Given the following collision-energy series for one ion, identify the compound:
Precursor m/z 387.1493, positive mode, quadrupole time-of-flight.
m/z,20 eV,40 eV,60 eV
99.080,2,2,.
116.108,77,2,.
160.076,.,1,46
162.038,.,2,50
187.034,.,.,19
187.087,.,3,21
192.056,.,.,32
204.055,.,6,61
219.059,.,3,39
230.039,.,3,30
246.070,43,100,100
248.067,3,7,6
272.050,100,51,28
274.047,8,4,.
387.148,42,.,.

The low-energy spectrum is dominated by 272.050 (C13H10N3O2S+), the high-energy spectrum by 246.070 (C12H12N3OS+).
Question: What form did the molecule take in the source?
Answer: [M+H]+
Question: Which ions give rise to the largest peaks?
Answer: 272.050 C13H10N3O2S+, 246.070 C12H12N3OS+, 230.039 C11H8N3OS+, 187.034 C10H7N2S+, 116.108 C6H14NO+
Question: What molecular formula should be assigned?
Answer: C19H22N4O3S
Question: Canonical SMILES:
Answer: CC(NC(=O)Nc1nc(-c2ccc3c(c2)CCC(=O)N3)cs1)C1CCOC1
